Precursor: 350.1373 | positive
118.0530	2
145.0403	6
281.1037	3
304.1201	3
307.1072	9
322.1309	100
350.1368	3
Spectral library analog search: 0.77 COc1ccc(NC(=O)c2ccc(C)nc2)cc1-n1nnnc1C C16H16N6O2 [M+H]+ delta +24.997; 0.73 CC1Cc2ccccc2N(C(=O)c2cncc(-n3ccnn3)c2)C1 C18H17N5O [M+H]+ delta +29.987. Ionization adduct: [M+H]+. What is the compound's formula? C17H15N7O2. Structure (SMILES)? COc1ccc(NC(=O)c2ccc3nccn3c2)cc1-n1nnnc1C. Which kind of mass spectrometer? Bruker timsTOF Pro 2. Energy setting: 20 eV.
